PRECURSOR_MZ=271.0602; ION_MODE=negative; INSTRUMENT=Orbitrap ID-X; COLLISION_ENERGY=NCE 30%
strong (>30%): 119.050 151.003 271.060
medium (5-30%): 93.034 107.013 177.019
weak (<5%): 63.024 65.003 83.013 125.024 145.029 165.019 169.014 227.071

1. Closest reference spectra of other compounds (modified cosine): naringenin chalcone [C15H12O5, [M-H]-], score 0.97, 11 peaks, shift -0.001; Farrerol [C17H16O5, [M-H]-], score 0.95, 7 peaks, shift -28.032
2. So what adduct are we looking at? [M-H]-
3. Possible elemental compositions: C9H13N4O4P (+0.1 ppm), C10H21ClO2S2 (+1.2 ppm), C13H14F2O2S (-2.9 ppm), C15H12O5 (-3.7 ppm); 17 CHNOPSFCl formulas within 5 ppm
4. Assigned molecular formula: C15H12O5
5. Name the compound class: Flavonoids / Flavans
6. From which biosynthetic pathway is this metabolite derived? Shikimates and Phenylpropanoids; Flavonoids; Flavanones
7. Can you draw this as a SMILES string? O=C1CC(c2ccc(O)cc2)Oc2cc(O)cc(O)c21
8. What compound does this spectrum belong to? naringenin
